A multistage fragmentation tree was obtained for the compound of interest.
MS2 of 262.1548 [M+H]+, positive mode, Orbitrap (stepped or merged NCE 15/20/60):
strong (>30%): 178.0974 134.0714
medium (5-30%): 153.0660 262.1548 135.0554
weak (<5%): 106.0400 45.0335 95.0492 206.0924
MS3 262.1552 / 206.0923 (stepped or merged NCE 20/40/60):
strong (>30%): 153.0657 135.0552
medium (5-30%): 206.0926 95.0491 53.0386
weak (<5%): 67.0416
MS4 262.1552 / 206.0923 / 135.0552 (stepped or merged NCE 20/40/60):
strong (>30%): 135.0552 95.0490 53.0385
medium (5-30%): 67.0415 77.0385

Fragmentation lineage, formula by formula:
C14H20N3O2+, minus C4H8 gives C10H12N3O2+, minus C3H5NO gives C7H7N2O+
Best-fit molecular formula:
C14H19N3O2
SMILES:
O=C(c1n[nH]c2c1CCC2)N1CCOCC1C1CC1
